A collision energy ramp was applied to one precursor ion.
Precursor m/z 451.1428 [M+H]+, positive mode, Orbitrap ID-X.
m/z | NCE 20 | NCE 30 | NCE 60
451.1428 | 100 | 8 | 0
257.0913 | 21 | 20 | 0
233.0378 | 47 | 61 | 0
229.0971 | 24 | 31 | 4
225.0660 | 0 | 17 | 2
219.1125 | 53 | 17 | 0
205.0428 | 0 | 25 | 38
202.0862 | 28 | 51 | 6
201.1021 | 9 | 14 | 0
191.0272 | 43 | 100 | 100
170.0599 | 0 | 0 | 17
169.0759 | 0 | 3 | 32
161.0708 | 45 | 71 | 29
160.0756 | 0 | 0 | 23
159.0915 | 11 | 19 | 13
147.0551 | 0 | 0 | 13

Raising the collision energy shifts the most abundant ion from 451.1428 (C23H23N4O4S+) to 191.0272 (C9H7N2OS+).
fragments: 257.0913 C14H13N2O3+, 233.0378 C11H9N2O2S+, 229.0971 C13H13N2O2+, 225.0660 C13H9N2O2+, 219.1125 C12H15N2O2+, 205.0428 C10H9N2OS+, 202.0862 C12H12NO2+, 201.1021 C12H13N2O+
formula: C23H22N4O4S
smiles: COC(=O)C(Cc1c[nH]c2ccccc12)NC(=O)CSCc1nc(=O)c2ccccc2[nH]1
name: methyl rac-(2S)-3-(1H-indol-3-yl)-2-[[2-[(4-oxo-3H-quinazolin-2-yl)methylsulfanyl]acetyl]amino]propanoate
